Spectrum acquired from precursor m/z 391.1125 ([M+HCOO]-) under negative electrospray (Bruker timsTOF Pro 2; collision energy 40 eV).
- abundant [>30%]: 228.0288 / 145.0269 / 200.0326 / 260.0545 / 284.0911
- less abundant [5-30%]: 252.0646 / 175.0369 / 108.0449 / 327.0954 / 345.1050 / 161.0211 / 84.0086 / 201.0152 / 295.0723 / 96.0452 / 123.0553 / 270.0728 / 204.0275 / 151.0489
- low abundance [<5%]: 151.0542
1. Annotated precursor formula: C16H18F3N2O6-
2. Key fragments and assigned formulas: 284.0911 C14H13F3NO2-, 260.0545 C11H9F3NO3-, 228.0288 C10H5F3NO2-, 200.0326 C9H5F3NO-, 145.0269 C7H4F3-
3. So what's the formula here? C15H17F3N2O4
4. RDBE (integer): 7
5. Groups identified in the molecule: amide; alcohol; methoxy; benzene ring; pyrrolidine; trifluoromethyl
6. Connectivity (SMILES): COc1cc(C(F)(F)F)ccc1C(=O)N1CC(O)C(CC(N)=O)C1
